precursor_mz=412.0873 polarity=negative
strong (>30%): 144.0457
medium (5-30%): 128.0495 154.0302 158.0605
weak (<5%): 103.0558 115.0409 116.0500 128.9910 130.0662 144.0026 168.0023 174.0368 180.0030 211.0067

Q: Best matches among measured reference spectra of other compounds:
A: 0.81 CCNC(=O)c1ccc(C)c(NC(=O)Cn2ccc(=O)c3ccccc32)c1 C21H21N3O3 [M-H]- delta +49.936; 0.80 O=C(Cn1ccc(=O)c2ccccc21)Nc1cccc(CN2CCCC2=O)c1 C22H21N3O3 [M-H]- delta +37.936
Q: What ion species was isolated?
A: [M-H]-
Q: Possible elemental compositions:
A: C21H17ClFN3O3 (+0.8 ppm), C10H24FN3O9S2 (+1.9 ppm), C15H21F2NO8S (-2.5 ppm), C16H26Cl2NO5P (+4.9 ppm), C11H20F5N5O2S2 (-7.9 ppm); 218 CHNOPSFCl formulas within 10 ppm
Q: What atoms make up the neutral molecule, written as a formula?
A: C21H17ClFN3O3
Q: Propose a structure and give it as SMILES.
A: O=C(Cn1ccc2ccccc2c1=O)NC1CC(=O)N(c2ccc(Cl)c(F)c2)C1
Q: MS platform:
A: Bruker timsTOF Pro 2
Q: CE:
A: 60 eV
Q: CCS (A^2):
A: 201.7
